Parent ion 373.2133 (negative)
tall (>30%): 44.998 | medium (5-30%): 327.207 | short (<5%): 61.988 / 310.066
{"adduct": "[M+HCOO]-", "neutral_mass": "328.2151", "candidate_formulas": "C20H28N2O2 (+0.1 ppm), C11H30FN6O2P (-0.3 ppm), C17H29FN2O3 (-3.4 ppm); 12 CHNOPSFCl formulas within 5 ppm", "formula": "C20H28N2O2", "smiles": "C1CCCC(NC(=O)C2CC(=O)N(Cc3ccc(C)cc3)C2)CC1", "instrument": "Orbitrap ID-X", "collision_energy": "15% (normalized)"}
